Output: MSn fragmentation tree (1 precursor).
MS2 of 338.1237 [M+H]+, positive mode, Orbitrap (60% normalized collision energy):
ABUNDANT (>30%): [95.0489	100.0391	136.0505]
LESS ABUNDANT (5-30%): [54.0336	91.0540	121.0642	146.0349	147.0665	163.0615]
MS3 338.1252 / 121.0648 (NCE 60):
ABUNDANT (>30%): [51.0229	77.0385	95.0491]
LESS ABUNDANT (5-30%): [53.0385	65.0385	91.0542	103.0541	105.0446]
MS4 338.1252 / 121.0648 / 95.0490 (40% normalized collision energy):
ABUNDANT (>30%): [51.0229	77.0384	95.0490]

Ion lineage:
C17H16N5O3+, minus C9H7N5O2 gives C8H9O+, minus C2H2 gives C6H7O+
{"formula": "C17H15N5O3", "smiles": "O=c1c2cnn(CCOc3ccccc3)c2ncn1Cc1ccon1"}
